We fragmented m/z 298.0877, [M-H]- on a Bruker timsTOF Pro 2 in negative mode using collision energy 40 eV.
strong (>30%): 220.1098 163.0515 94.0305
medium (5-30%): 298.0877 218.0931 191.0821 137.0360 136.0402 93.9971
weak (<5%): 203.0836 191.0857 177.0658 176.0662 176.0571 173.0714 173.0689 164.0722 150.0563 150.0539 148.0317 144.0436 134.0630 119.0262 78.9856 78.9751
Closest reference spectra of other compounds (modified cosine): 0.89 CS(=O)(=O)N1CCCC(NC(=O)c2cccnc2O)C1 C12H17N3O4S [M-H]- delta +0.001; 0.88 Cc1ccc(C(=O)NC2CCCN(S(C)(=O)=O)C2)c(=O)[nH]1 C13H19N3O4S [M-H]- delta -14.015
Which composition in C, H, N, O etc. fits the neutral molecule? C12H17N3O4S
Connectivity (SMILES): CS(=O)(=O)N1CCC(NC(=O)c2ncccc2O)CC1
